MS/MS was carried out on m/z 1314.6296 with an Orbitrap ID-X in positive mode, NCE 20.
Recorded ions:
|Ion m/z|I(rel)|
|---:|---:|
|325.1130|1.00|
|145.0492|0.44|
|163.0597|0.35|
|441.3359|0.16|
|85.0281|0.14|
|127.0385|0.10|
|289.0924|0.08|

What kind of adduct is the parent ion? [M+NH4]+
Fragment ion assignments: 325.1130 C12H21O10+, 163.0597 C6H11O5+, 145.0492 C6H9O4+, 127.0385 C6H7O3+, 85.0281 C4H5O2+
Give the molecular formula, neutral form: C60H96O30
In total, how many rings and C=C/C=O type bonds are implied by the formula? 13
Any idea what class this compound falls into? Prenol lipids / Terpene glycosides
Suggested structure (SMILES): CC1(C)CCC2(C(=O)OC3OC(COC4OC(CO)C(O)C(O)C4OC4OC(CO)C(O)C(O)C4O)C(O)C(OC4OC(CO)C(O)C(O)C4O)C3O)CCC3(C)C(=CCC4C5(C)CCC(O)C(C)(C(=O)OC6OC(CO)C(O)C(O)C6O)C5CCC43C)C2C1
